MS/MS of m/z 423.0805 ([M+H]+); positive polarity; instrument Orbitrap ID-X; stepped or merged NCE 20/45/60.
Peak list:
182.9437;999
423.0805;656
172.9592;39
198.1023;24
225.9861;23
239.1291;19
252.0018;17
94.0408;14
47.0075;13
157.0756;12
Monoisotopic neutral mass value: 422.0742. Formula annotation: C21H19BrN4O. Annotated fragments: 182.9437 C7H4BrO+. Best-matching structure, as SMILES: c1cccc(-c2ccc(N3CCN(C(=O)c4ccc(Br)cc4)CC3)nn2)c1.
